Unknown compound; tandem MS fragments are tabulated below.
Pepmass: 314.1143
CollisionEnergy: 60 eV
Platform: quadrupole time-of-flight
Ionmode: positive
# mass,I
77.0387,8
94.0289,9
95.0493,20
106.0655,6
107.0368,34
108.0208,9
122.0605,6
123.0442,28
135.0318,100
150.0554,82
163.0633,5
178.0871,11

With [M+H]+ as the ion type, we get M = 314.1143 - 1.0073 = 313.1070.
Candidates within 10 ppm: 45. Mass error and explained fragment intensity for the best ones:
C9H15N9O2S +0.3 ppm, 100%
C13H16FN3O5 -1.2 ppm, 100%
C16H15N3O4 +2.5 ppm, 100%
C14H20NO5P -2.8 ppm, 100%
C15H20ClNO4 -3.4 ppm, 100%
Tied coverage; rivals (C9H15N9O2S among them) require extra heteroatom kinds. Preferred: C16H15N3O4, +2.5 ppm, RDBE 11.
Here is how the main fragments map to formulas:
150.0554 C8H8NO2+, loss of C8H8N2O2
135.0318 C7H5NO2+, loss of C9H11N2O2
123.0442 C7H7O2+, loss of C9H9N3O2
107.0368 C6H5NO+, loss of C10H11N2O3
95.0493 C6H7O+, loss of C10H9N3O3
Solution: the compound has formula C16H15N3O4 and SMILES COc1ccc2c(c1)N(Cc1nc(-c3ccco3)no1)CCO2.
